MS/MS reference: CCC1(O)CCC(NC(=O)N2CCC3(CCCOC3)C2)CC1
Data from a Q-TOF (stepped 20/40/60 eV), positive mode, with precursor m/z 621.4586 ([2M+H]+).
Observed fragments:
142.1225, 2 (C8H16NO+) | 168.1028, 10 (C9H14NO2+) | 185.1282, 7 (C9H17N2O2+) | 293.2227, 100 (C17H29N2O2+) | 311.2326, 54 (C17H31N2O3+)
